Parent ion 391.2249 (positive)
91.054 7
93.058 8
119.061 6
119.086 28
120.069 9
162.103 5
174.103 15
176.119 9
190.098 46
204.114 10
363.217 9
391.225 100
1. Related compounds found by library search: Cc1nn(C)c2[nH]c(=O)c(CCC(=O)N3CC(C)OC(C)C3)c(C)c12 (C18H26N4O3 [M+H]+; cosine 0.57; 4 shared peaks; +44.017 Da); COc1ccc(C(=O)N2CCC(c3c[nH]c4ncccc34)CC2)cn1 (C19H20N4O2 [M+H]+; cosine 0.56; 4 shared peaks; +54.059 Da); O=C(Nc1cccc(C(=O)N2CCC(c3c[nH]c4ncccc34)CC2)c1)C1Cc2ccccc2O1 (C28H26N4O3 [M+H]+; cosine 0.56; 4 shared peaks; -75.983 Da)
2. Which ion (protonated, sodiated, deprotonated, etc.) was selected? [M+H]+
3. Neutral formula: C22H26N6O
4. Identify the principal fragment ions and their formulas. 190.098 C10H12N3O+, 174.103 C10H12N3+, 162.103 C9H12N3+, 120.069 C7H8N2+, 119.086 C9H11+, 119.061 C7H7N2+, 91.054 C7H7+
5. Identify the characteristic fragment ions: 91.054 = benzyl/tropylium
6. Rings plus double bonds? 13
7. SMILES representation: CCc1ccc(Cn2nnc(C(=O)Nc3cnccc3N3CCCC3)c2C)cc1
8. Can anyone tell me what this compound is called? 1-[(4-ethylphenyl)methyl]-5-methyl-N-[4-(pyrrolidin-1-yl)pyridin-3-yl]-1H-1,2,3-triazole-4-carboxamide
9. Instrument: Bruker timsTOF Pro 2
10. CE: stepped 20/40/60 eV
11. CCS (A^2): 206.9
